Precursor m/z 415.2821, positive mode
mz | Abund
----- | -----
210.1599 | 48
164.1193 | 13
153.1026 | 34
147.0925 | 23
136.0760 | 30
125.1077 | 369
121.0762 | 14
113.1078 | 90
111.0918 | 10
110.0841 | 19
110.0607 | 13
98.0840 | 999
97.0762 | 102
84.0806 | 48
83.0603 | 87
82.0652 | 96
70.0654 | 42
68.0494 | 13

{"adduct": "[M+H]+", "formula": "C22H34N6O2", "fragments": "125.1077 C7H13N2+; 113.1078 C6H13N2+; 98.0840 C5H10N2+; 97.0762 C5H9N2+; 82.0652 C5H8N+", "smiles": "C1CC1NC(=O)C(C)N1CCN(CCC(=O)N2CCN(c3ccccn3)CC2)CC1", "instrument": "Bruker timsTOF Pro 2", "collision_energy": "60 eV", "ccs": "212.2"}
